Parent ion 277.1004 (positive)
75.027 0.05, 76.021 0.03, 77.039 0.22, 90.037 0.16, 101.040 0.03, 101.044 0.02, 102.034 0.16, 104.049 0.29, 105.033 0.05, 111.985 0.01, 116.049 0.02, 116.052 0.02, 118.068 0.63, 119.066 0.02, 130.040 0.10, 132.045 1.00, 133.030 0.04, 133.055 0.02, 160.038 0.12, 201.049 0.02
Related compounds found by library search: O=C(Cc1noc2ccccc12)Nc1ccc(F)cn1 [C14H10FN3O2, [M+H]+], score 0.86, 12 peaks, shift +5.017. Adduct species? [M+H]+. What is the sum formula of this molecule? C14H16N2O2S. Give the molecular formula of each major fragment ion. 132.045 C8H6NO+; 118.068 C5H12NS+; 104.049 C7H6N+; 102.034 C7H4N+; 77.039 C6H5+. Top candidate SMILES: O=C(Cc1noc2ccccc12)N1CCCSCC1. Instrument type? Bruker timsTOF Pro 2. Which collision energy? 40 eV. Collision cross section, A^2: 161.7.
